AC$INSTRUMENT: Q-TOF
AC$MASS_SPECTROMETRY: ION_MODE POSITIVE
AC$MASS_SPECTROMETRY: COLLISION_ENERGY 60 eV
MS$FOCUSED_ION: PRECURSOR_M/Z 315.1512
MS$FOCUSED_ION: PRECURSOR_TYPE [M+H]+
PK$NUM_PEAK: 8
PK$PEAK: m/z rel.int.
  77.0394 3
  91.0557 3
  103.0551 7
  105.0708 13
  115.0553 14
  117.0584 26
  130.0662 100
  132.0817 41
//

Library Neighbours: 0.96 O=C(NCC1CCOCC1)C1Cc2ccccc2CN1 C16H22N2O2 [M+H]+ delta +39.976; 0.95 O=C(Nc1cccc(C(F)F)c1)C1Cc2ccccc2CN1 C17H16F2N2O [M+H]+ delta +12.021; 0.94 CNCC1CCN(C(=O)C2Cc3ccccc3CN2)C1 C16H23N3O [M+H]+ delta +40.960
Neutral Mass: 314.1431
Candidate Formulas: C9H22N4O8 (+0.5 ppm), C18H19FN2O2 (+2.8 ppm), C15H20F6 (-9.5 ppm); 39 CHNOPSFCl formulas within 10 ppm
Formula: C18H19FN2O2
Rdbe: 10
Groups: amide; secondary amine; benzene ring
Smiles: O=C(Nc1cccc(OCCF)c1)C1Cc2ccccc2CN1
Name: N-[3-(2-fluoroethoxy)phenyl]-1,2,3,4-tetrahydroisoquinoline-3-carboxamide
